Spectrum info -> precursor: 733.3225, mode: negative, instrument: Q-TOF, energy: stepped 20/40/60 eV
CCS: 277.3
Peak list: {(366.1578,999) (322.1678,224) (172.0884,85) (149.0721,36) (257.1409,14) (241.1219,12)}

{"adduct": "[2M-H]-", "formula": "C19H21N5O3", "rdbe": "12", "smiles": "Cc1nn(C)c(C)c1CC(=O)Nc1cccc(-n2ncc(C(=O)O)c2C)c1", "name": "5-methyl-1-{3-[2-(1,3,5-trimethyl-1H-pyrazol-4-yl)acetamido]phenyl}-1H-pyrazole-4-carboxylic acid"}
